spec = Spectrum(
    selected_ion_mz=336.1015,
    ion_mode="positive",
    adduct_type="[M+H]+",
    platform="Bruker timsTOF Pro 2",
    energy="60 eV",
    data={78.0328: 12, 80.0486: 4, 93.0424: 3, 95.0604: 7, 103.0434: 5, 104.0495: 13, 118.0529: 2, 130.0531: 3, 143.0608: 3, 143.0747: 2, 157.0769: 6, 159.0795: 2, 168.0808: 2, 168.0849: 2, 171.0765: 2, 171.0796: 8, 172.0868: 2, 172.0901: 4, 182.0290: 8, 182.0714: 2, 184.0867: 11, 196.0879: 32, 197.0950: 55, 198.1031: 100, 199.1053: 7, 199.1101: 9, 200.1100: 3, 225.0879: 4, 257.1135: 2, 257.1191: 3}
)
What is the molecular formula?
C15H17N3O4S
Structure, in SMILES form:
COC(=O)C1CCc2nnc(-c3cccc(S(C)(=O)=O)c3)n2C1
Can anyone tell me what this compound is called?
methyl 3-(3-methanesulfonylphenyl)-5H,6H,7H,8H-[1,2,4]triazolo[4,3-a]pyridine-6-carboxylate
